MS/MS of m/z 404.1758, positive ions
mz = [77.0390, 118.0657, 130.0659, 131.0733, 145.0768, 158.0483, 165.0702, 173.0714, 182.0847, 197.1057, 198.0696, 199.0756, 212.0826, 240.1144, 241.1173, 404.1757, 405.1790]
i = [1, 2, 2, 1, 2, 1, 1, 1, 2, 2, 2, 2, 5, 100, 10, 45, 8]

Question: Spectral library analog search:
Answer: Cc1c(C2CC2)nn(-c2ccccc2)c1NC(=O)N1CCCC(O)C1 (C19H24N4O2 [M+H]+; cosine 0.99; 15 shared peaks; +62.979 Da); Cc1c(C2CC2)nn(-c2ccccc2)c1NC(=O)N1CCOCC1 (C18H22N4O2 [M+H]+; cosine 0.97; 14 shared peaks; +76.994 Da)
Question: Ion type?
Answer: [M+H]+
Question: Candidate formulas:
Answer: C19H25N5O3S (+1.8 ppm), C17H22FN9S (-4.4 ppm), C17H35Cl2NO3S (-7.3 ppm); 110 CHNOPSFCl formulas within 10 ppm
Question: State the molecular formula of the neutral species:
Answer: C19H25N5O3S
Question: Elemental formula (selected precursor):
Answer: C19H26N5O3S+
Question: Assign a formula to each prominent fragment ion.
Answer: 240.1144 C14H14N3O+; 212.0826 C12H10N3O+
Question: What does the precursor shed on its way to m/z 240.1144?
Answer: C5H12N2O2S
Question: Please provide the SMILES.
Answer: Cc1c(C2CC2)nn(-c2ccccc2)c1NC(=O)N1CCC(S(N)(=O)=O)CC1
Question: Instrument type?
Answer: Bruker timsTOF Pro 2
Question: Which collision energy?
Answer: 20/40/60 eV combined
Question: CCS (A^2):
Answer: 196.3
